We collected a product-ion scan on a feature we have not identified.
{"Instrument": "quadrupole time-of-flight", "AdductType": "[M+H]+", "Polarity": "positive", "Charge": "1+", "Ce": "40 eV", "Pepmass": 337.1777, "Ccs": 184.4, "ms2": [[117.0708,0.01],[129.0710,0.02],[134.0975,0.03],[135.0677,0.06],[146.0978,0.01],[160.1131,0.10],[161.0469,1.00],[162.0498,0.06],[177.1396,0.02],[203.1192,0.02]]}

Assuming [M+H]+, what neutral mass results? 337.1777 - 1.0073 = 336.1704 Da.
Candidate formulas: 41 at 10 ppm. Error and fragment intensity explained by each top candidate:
C18H20N6O +1.7 ppm, 95%
C15H21FN6O2 -1.7 ppm, 95%
C16H25N4O2P -3.2 ppm, 95%
Coverage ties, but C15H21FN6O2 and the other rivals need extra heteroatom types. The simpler C18H20N6O is right (+1.7 ppm; RDBE 12).
Fragment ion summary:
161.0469 C7H5N4O+, loss of C11H16N2
160.1131 C11H14N+, loss of C7H7N5O
135.0677 C6H7N4+, loss of C12H14N2O
134.0975 C9H12N+, loss of C9H9N5O
Fragment-to-structure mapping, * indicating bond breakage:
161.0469 *C(=O)Nc1nc2ccccn2n1
160.1131 *C1CCN(C)C1c1ccccc1
135.0677 *Nc1nc2ccccn2n1
134.0975 *CN(C)C(*)c1ccccc1
Identity: 3-(1-methyl-2-phenylpyrrolidin-3-yl)-1-{[1,2,4]triazolo[1,5-a]pyridin-2-yl}urea, C18H20N6O, structure CN1CCC(NC(=O)Nc2nc3ccccn3n2)C1c1ccccc1.
